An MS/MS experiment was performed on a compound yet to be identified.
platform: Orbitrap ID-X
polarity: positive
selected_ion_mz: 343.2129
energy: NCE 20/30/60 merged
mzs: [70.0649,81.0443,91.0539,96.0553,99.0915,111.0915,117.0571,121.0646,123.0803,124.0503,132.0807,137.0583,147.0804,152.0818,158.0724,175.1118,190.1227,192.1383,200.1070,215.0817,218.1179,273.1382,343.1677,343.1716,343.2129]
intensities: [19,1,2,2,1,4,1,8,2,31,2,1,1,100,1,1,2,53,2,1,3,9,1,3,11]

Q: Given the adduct [M+H]+, what is the neutral mass? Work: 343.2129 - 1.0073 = 342.2056 Da.
The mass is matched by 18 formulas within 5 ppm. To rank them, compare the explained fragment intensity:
C19H26N4O2 +0.1 ppm, 95%
C16H27FN4O3 -3.2 ppm, 95%
C12H23FN10O +4.6 ppm, 95%
C14H27ClN8 +2.6 ppm, 78%
C13H32Cl2N6 -2.7 ppm, 64%
Fragment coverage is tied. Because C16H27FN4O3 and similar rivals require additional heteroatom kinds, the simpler C19H26N4O2 is chosen (+0.1 ppm; RDBE 9).
My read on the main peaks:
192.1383 C12H18NO+, loss of C7H9N3O
152.0818 C7H10N3O+, loss of C12H17NO
124.0503 C5H6N3O+, loss of C14H21NO
121.0646 C8H9O+, loss of C11H18N4O
70.0649 C4H8N+, loss of C15H19N3O2; pyrrolinium (proline/pyrrolidine immonium)
Proposed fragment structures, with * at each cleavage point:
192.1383 *N1CCCC1Cc1cccc(OC)c1
152.0818 *C(=O)Nc1cc(CC)nn1C
124.0503 *C(=O)Nc1cc(*)nn1C
121.0646 *Cc1cccc(OC)c1
Result: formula C19H26N4O2, SMILES C1(Cc2cccc(OC)c2)CCCN1C(=O)Nc1cc(CC)nn1C
A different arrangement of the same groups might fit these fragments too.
